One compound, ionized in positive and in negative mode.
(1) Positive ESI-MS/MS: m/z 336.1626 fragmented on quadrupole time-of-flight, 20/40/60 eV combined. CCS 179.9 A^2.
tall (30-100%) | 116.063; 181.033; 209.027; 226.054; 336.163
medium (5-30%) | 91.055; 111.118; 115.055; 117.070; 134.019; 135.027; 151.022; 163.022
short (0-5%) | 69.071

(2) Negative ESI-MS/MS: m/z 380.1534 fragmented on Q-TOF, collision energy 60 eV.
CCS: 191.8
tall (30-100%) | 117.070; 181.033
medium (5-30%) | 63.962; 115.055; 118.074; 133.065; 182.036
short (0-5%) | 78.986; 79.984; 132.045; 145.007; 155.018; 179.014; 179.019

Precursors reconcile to 335.1553 from 336.1626 as [M+H]+, 335.1552 from 380.1534 as [M+HCOO]-.
Formula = C18H25NO3S
Fragments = from the [M+HCOO]- precursor, 181.033 C9H9O2S-, 133.065 C9H9O-, 117.070 C9H9-, 115.055 C9H7-, 63.962 O2S-
Smiles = CC1CCCC(NC(=O)C2CCS(=O)(=O)c3ccccc32)C1C
